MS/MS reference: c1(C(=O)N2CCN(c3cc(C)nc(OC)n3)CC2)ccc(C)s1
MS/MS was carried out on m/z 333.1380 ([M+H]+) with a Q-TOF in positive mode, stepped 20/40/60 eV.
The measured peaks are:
**large [over 30%]** 125.006, 333.139
**medium [5 to 30%]** 194.064
**small [up to 5%]** 97.011, 166.098
